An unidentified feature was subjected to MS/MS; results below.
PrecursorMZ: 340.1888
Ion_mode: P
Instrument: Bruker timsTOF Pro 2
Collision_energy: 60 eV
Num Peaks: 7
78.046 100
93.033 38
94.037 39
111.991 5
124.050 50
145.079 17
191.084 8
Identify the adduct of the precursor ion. [M+Na]+
Mass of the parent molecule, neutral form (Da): 317.1991
Determine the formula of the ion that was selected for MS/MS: C19H27NNaO3+
Annotation, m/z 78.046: C6H6+
Which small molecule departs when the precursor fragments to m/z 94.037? C15H20NO2
Which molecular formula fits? C19H27NO3
Structure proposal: CC(C)(C)OC(C(=O)N1CC2(CCOCC2)C1)c1ccccc1
